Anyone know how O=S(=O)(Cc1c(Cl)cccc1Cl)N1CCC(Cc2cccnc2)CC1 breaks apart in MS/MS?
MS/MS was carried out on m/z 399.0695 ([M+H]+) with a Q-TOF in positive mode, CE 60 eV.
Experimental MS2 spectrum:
BEGIN PEAKS
[82.0657, 242] C5H8N+,
[94.0655, 118] C6H8N+,
[118.0656, 235] C8H8N+,
[123.0000, 94] C7H4Cl+,
[132.0812, 132] C9H10N+,
[144.0812, 79] C10H10N+,
[146.0966, 99] C10H12N+,
[158.9766, 1000] C7H5Cl2+
END PEAKS
CCS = 185.3
